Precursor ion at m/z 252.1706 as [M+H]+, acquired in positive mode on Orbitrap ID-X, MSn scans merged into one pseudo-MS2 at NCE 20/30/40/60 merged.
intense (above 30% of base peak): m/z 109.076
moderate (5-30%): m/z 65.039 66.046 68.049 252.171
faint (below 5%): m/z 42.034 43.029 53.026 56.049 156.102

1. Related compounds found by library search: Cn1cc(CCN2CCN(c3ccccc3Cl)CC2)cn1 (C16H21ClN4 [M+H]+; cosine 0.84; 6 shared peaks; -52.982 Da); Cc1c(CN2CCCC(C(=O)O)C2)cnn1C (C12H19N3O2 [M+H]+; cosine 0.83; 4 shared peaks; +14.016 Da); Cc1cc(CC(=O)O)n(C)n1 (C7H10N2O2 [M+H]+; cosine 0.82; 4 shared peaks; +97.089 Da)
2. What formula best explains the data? C13H21N3O2
3. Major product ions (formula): 109.076 C6H9N2+, 68.049 C4H6N+, 66.046 C5H6+, 65.039 C5H5+, 56.049 C3H6N+, 42.034 C2H4N+
4. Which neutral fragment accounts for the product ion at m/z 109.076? C7H13NO2
5. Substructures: carboxylic acid; tertiary amine; pyrrolidine; pyrazole
6. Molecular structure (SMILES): Cc1cc(CN2CCC(CCC(=O)O)C2)n(C)n1
